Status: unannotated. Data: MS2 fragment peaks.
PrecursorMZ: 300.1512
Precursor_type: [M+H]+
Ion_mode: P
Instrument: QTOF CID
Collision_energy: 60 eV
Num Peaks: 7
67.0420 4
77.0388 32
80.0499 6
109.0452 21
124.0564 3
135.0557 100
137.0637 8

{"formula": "C17H18FN3O", "smiles": "O=C(NC1(Cc2ccc(F)cc2)CC1)c1n[nH]c2c1CCC2"}
